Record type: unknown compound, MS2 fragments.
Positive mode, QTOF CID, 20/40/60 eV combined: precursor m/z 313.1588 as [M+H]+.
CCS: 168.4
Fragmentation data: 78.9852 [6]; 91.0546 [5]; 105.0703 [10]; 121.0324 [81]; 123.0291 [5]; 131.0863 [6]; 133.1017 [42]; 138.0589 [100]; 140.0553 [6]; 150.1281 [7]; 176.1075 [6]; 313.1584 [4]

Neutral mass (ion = [M+H]+): 313.1588 - 1.0073 = 312.1515 Da.
formula_candidates=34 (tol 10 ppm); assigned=C15H24N2O3S; error=+2.4 ppm; rdbe=5
Fragments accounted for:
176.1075 C11H14NO+, loss of C4H11NO2S
150.1281 C10H16N+, loss of C5H9NO3S
138.0589 C4H12NO2S+, loss of C11H13NO
133.1017 C10H13+, loss of C5H12N2O3S
131.0863 C10H11+, loss of C5H14N2O3S
121.0324 C4H9O2S+, loss of C11H16N2O
105.0703 C8H9+, loss of C7H16N2O3S
91.0546 C7H7+, loss of C8H18N2O3S; benzyl/tropylium
78.9852 CH3O2S+, loss of C14H22N2O
Substructure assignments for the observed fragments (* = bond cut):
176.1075 *C(=O)NCCc1cc(C)cc(C)c1
150.1281 *NCCc1cc(C)cc(C)c1
138.0589 *NCCCS(C)(=O)=O
133.1017 *CCc1cc(C)cc(C)c1
Verdict: 1-[2-(3,5-dimethylphenyl)ethyl]-3-(3-methanesulfonylpropyl)urea, formula C15H24N2O3S, SMILES N(CCc1cc(C)cc(C)c1)C(=O)NCCCS(C)(=O)=O.
